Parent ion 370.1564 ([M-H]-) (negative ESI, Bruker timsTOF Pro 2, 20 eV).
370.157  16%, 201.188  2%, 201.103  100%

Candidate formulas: C23H21N3O2 (+0.8 ppm), C18H24F3N3S (-1.7 ppm), C13H28ClFN5O2P (-4.4 ppm), C17H23F2N3O4 (-5.4 ppm), C19H27ClFNO3 (-7.2 ppm); 70 CHNOPSFCl formulas within 10 ppm. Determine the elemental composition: C23H21N3O2. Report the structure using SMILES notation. CC(C)c1ccc2nc(CC(=O)Nc3cccc4ccccc34)[nH]c(=O)c2c1.
